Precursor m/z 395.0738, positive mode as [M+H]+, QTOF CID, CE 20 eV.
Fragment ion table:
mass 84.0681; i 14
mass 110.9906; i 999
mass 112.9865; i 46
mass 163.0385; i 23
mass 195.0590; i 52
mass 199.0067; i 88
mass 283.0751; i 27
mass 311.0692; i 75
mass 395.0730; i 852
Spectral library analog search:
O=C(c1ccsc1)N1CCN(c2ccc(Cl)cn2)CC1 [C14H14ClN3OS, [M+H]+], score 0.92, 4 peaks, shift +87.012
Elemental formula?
C17H18N2O5S2
Write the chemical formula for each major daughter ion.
311.0692 C13H15N2O5S+; 199.0067 C8H7O4S+; 110.9906 C5H3OS+
Assigned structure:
O=C(c1cccs1)N1CCN(S(=O)(=O)c2ccc3c(c2)OCCO3)CC1
Name:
1-(2,3-dihydro-1,4-benzodioxine-6-sulfonyl)-4-(thiophene-2-carbonyl)piperazine
